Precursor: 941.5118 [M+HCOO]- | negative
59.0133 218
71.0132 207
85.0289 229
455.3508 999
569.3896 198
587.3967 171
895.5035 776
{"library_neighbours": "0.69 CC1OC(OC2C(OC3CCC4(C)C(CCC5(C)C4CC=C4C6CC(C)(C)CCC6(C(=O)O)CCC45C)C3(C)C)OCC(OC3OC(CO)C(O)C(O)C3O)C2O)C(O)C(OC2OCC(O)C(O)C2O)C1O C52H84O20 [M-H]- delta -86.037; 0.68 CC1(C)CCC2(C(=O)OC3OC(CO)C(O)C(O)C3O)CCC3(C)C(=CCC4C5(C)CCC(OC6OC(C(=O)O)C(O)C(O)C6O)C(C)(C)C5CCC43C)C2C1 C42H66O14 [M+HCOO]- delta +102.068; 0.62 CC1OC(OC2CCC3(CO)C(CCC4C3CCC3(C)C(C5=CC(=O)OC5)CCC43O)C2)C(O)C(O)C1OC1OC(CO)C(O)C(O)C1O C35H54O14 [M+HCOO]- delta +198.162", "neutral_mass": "896.5133", "formula": "C47H76O16", "diagnostic_ions": "59.0133 = acetate or sugar cross-ring ion", "np_class": "Terpenoids; Triterpenoids", "smiles": "CC1OC(OC2C(OC3CCC4(C)C(CCC5(C)C4CC=C4C6CC(C)(C)CCC6(C(=O)O)CCC45C)C3(C)C)OCC(OC3OC(CO)C(O)C(O)C3O)C2O)C(O)C(O)C1O", "name": "Hederacolchiside A1", "reported_from": "Serjania salzmanniana, Pulsatilla chinensis", "instrument": "Orbitrap ID-X, MSn scans merged into one pseudo-MS2", "collision_energy": "stepped or merged NCE 15/20/40/60"}
